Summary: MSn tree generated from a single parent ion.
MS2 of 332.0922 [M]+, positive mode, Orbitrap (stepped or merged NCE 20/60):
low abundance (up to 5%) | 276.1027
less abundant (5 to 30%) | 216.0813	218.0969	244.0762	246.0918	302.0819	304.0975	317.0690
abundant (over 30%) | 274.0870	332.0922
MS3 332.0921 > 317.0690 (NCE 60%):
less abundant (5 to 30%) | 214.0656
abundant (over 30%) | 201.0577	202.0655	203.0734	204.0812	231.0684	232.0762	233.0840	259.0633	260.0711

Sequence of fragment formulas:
C20H14NO4+ -(CH3)-> C19H11NO4+
Q: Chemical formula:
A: C20H14NO4+
Q: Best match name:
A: Sanguinarine
Q: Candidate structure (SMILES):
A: C[n+]1cc2c3c(ccc2c2ccc4cc5c(cc4c21)OCO5)OCO3
Q: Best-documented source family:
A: Papaveraceae
